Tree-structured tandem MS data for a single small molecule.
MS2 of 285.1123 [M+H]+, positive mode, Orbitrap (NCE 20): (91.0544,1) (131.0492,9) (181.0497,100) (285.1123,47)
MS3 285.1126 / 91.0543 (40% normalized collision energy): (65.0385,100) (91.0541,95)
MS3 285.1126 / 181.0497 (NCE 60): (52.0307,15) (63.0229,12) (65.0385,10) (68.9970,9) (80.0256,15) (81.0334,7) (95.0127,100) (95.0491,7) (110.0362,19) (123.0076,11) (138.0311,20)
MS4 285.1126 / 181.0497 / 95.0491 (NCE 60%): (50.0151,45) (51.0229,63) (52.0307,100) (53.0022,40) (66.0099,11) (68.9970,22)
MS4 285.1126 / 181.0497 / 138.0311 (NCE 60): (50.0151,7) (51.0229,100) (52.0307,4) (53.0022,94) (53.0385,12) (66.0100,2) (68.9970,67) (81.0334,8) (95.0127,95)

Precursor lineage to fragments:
C17H17O4+, minus C10H10O4 gives C7H7+
C17H17O4+, minus C8H8 gives C9H9O4+, minus C3H2O3 gives C6H7O+
C17H17O4+, minus C8H8 gives C9H9O4+, minus C2H3O gives C7H6O3+
What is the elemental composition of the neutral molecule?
C17H16O4
Annotated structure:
COc1cc(O)c(C(=O)C=Cc2ccccc2)c(OC)c1
Annotated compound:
Flavokawain b
Which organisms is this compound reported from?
Piper methysticum, Piper majusculum, Persicaria ferruginea and 12 more
